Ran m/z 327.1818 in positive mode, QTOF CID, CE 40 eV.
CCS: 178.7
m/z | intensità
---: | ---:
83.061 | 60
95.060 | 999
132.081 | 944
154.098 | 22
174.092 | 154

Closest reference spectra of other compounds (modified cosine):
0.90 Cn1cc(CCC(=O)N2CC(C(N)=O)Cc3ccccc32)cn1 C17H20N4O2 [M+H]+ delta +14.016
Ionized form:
[M+H]+
Neutral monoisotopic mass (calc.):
326.1743
Possible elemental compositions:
C18H22N4O2 (+0.8 ppm), C11H22N10S (-1.3 ppm), C14H27FO7 (+1.4 ppm), C12H28Cl2N6 (-2.2 ppm), C17H26O6 (+4.9 ppm); 33 CHNOPSFCl formulas within 10 ppm
Formula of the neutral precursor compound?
C18H22N4O2
Top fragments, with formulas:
174.092 C11H12NO+; 132.081 C9H10N+; 95.060 C5H7N2+; 83.061 C4H7N2+
Any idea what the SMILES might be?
CC(=O)N1CCc2ccccc2C1CC(=O)NCc1cncn1C
What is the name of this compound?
2-(2-acetyl-1,2,3,4-tetrahydroisoquinolin-1-yl)-N-[(1-methyl-1H-imidazol-5-yl)methyl]acetamide
